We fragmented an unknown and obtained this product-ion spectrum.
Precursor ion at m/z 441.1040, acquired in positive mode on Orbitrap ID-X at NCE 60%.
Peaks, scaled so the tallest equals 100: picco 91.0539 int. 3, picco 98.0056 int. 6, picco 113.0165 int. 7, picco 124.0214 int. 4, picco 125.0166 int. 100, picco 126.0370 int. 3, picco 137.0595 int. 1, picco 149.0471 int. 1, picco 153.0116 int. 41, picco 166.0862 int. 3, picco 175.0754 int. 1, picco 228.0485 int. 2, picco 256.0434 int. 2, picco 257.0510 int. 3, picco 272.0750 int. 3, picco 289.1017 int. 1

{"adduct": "[M+H]+", "formula": "C21H20N4O3S2", "groups": "amide, methoxy, thioether, benzene ring, thiophene, pyrimidine", "smiles": "c1csc(C2=NN(C(=O)CSc3ncccn3)C(c3cccc(OC)c3OC)C2)c1"}
